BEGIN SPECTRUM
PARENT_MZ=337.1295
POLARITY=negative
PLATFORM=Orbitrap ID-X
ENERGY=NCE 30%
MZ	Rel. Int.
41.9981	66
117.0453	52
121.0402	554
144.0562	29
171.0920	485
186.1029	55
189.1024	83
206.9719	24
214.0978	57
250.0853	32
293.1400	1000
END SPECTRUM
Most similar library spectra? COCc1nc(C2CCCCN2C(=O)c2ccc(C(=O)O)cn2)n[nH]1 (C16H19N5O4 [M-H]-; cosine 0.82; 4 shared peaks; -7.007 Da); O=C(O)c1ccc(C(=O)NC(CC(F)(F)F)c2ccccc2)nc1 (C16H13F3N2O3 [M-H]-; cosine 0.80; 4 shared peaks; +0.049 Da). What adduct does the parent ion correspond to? [M-H]-. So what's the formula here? C18H18N4O3. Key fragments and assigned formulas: 293.1400 C17H17N4O-, 189.1024 C11H13N2O-, 171.0920 C11H11N2-, 121.0402 C6H5N2O-, 41.9981 CNO-. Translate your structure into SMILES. CC(C)C(NC(=O)c1ccc(C(=O)O)cn1)c1nc2ccccc2[nH]1.
